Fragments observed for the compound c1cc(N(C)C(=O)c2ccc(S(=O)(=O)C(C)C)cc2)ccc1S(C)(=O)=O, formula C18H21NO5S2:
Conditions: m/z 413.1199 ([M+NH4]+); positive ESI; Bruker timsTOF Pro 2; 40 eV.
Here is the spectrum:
<peaks>
105.0332 (rel. 32)
121.0290 (rel. 81)
151.9931 (rel. 1000)
153.9908 (rel. 58)
168.9958 (rel. 120)
209.0836 (rel. 51)
211.0428 (rel. 219)
212.0416 (rel. 64)
257.0510 (rel. 108)
288.0693 (rel. 46)
289.0768 (rel. 72)
336.0367 (rel. 220)
338.0332 (rel. 34)
354.0470 (rel. 159)
356.0445 (rel. 22)
396.0940 (rel. 121)
</peaks>
